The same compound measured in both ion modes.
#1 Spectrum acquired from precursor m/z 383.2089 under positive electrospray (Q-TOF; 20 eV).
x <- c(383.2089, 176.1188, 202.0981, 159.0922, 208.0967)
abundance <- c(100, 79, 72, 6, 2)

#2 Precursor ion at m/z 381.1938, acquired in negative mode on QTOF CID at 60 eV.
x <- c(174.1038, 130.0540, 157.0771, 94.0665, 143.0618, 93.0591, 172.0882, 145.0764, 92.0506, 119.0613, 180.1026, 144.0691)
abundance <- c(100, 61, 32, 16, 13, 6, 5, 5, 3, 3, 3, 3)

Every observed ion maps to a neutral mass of 382.2016 from 383.2089 as [M+H]+, 382.2011 from 381.1938 as [M-H]-.
- Suggest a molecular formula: C21H26N4O3
- Major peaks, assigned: from the [M+H]+ precursor, 202.0981 C11H12N3O+, 176.1188 C10H14N3+, 159.0922 C10H11N2+
- SMILES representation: c1cccc2[nH]c(CCCNC(=O)c3[nH]c(C)c(C(=O)OC(C)C)c3C)nc12
